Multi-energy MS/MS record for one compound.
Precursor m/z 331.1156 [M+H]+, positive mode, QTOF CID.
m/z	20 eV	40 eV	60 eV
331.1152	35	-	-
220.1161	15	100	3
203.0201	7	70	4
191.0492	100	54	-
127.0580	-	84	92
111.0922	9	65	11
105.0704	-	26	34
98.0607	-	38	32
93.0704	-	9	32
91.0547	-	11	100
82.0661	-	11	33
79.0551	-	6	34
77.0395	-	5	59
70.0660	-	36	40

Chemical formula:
C14H22N2O3S2
Any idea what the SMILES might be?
CNC(=O)C1CCN(S(=O)(=O)c2ccc(C(C)(C)C)s2)C1
Library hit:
1-[(5-tert-butylthiophen-2-yl)sulfonyl]-N-methylpyrrolidine-3-carboxamide
